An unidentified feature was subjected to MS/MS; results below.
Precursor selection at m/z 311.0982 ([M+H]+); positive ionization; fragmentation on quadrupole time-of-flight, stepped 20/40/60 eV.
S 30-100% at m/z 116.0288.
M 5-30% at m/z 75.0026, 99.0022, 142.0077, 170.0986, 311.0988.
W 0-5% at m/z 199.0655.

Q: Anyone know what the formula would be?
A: C13H15FN4O2S
Q: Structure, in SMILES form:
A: c1cccc(F)c1OC(C)CNC(=O)Nc1nnc(C)s1
